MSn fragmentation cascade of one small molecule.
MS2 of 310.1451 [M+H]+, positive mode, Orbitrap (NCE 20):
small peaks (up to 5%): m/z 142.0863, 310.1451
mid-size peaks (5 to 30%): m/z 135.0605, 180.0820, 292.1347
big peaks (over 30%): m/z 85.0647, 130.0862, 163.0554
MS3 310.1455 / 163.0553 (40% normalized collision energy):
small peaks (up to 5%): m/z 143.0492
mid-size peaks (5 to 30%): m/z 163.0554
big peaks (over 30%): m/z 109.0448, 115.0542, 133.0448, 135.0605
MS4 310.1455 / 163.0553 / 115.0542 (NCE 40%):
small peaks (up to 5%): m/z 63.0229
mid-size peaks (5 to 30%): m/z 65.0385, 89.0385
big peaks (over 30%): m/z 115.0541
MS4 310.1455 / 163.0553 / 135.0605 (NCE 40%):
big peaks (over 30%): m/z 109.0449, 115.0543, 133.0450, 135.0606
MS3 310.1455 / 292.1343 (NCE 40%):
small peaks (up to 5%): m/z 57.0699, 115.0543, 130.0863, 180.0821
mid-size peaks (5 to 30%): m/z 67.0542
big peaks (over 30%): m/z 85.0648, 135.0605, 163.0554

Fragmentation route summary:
C16H21FNO4+, minus C6H13NO3 gives C10H8FO+, minus CHFO gives C9H7+
C16H21FNO4+, minus C6H13NO3 gives C10H8FO+, minus CO gives C9H8F+
C16H21FNO4+, minus H2O gives C16H19FNO3+
formula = C16H20FNO4
smiles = O=C(NCC(Cc1cccc(F)c1)C(=O)O)C1CCCCO1
